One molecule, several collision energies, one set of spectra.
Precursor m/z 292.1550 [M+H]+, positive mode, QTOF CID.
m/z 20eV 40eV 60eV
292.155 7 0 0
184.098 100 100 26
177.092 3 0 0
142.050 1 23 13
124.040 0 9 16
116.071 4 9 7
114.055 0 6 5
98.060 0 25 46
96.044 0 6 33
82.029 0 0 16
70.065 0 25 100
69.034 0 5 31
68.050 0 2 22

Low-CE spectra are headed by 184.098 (C9H14NO3+); high-CE spectra are headed by 70.065 (C4H8N+).
Question: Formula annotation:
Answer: C16H21NO4
Question: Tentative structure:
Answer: Cc1cccc(OCCCC(=O)N2CCC(C(=O)O)C2)c1
Question: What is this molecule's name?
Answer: 1-[4-(3-methylphenoxy)butanoyl]pyrrolidine-3-carboxylic acid
